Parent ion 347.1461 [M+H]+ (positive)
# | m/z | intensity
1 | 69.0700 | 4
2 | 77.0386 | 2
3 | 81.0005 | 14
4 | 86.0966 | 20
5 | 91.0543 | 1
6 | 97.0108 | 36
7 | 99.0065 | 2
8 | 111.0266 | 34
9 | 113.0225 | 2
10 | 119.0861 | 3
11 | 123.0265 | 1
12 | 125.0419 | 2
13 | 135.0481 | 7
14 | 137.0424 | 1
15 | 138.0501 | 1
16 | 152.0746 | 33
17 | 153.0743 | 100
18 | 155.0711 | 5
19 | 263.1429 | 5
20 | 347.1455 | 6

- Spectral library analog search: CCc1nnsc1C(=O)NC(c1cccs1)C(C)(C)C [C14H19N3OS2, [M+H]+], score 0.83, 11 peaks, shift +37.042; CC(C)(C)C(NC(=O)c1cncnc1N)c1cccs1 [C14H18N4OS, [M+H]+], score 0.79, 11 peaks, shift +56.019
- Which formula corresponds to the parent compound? C15H26N2O3S2
- Main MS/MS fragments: 263.1429 C11H23N2O3S+; 153.0743 C9H13S+; 152.0746 C5H14NO2S+; 135.0481 C5H11O2S+; 97.0108 C5H5S+; 86.0966 C5H12N+; 81.0005 CH5O2S+; 69.0700 C5H9+
- Connectivity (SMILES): CC(CCS(C)(=O)=O)NC(=O)NC(c1cccs1)C(C)(C)C
- Instrument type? Bruker timsTOF Pro 2
- Energy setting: stepped 20/40/60 eV
- CCS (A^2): 178.1
